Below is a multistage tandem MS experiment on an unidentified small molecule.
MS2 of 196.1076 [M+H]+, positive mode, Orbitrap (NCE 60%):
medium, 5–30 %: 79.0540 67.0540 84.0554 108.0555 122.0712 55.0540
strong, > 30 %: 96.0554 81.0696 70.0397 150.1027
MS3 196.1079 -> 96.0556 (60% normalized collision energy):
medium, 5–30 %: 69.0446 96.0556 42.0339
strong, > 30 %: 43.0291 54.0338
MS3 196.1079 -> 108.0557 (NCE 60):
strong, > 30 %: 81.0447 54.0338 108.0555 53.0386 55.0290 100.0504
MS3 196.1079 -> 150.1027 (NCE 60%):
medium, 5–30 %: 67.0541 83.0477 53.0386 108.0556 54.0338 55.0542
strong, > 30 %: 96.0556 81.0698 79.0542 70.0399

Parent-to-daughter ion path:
C9H14N3O2+ -(C5H8O2)-> C4H6N3+
C9H14N3O2+ -(C4H8O2)-> C5H6N3+
C9H14N3O2+ -(CH2O2)-> C8H12N3+
{"formula": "C9H13N3O2", "smiles": "O=C(O)C1CCC(c2ncn[nH]2)CC1"}
